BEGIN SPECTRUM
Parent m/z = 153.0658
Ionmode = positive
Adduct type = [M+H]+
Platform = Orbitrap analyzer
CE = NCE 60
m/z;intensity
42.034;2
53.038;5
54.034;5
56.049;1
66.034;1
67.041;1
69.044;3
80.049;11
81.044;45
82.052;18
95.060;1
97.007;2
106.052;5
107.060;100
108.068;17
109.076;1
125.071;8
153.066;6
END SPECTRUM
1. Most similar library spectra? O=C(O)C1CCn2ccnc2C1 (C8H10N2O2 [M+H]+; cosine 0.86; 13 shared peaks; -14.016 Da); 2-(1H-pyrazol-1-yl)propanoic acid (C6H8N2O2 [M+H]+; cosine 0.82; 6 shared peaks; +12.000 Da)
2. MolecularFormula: C7H8N2O2
3. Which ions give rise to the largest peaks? 125.071 C6H9N2O+; 108.068 C6H8N2+; 107.060 C6H7N2+; 106.052 C6H6N2+; 82.052 C4H6N2+; 81.044 C4H5N2+; 80.049 C5H6N+; 53.038 C4H5+
4. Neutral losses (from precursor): CO (carbon monoxide) to 125.071; CH2O2 (formic acid (or H2O + CO)) to 107.060
5. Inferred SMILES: O=C(O)C1CCc2nccn21
